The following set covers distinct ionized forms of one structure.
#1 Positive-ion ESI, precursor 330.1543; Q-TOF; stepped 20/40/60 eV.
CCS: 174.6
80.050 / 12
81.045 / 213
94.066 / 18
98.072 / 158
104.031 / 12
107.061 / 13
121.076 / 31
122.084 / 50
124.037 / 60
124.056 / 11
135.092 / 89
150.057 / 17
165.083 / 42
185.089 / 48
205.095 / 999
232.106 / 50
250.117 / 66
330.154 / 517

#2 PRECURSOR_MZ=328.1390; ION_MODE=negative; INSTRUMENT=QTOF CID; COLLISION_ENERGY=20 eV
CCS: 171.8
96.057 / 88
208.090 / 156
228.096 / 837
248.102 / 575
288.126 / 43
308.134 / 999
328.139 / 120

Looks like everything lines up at 329.1470 from 330.1543 as [M+H]+; 329.1463 from 328.1390 as [M-H]- neutral.
{"formula": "C14H18F3N5O", "fragments": "from the [M-H]- precursor, 308.134 C14H16F2N5O-; 248.102 C10H13F3N3O-; 228.096 C10H12F2N3O-; 208.090 C10H11FN3O-; 96.057 C4H6N3-", "smiles": "Cc1nn(CC(F)(F)F)c(C)c1C(C)C(=O)NCc1ncc[nH]1"}
